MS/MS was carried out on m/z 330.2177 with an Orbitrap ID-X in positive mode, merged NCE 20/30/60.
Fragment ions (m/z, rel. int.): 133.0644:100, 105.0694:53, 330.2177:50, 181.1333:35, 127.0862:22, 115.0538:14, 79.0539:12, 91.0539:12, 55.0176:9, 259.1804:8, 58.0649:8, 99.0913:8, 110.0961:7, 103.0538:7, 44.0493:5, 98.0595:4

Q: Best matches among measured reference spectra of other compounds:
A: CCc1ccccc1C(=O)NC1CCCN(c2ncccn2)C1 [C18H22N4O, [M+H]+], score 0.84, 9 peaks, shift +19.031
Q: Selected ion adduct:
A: [M+H]+
Q: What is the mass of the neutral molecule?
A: 329.2103
Q: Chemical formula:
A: C19H27N3O2
Q: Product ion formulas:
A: 181.1333 C10H17N2O+, 133.0644 C9H9O+, 127.0862 C6H11N2O+, 115.0538 C9H7+, 105.0694 C8H9+
Q: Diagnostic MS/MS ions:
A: 91.0539 = benzyl/tropylium
Q: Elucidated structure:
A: CCc1ccccc1C(=O)NC1CCN(C2CCN(C)C2=O)CC1
